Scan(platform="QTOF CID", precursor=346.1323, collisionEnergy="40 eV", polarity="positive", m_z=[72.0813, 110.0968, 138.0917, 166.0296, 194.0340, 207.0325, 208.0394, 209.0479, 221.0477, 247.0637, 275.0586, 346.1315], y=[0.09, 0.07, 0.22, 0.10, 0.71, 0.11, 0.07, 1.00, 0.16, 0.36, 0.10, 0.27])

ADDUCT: [M+H]+
FORMULA: C18H20ClN3O2
SMILES: c1(OC)ccc2ncc(Cl)c(NCC3CC(=O)N(C4CC4)C3)c2c1
